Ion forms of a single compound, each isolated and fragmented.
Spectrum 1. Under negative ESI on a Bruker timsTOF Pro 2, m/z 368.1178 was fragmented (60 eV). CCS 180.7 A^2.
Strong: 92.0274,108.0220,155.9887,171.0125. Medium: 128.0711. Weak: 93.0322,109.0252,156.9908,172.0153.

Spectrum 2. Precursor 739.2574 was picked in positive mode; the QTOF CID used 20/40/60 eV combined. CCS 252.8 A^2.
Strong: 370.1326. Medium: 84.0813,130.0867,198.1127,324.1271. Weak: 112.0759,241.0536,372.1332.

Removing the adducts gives 369.1251 from 368.1178 as [M-H]-, 369.1251 from 739.2574 as [2M+H]+.
MolecularFormula:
C17H23NO6S
Peak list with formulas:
from the [2M+H]+ precursor, 370.1326 C17H24NO6S+; 324.1271 C16H22NO4S+; 198.1127 C10H16NO3+; 130.0867 C6H12NO2+; 84.0813 C5H10N+
Resolved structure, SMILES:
CC1(C(=O)O)CCN(C(=O)CCCOc2ccc(S(C)(=O)=O)cc2)C1
Give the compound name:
1-[4-(4-methanesulfonylphenoxy)butanoyl]-3-methylpyrrolidine-3-carboxylic acid
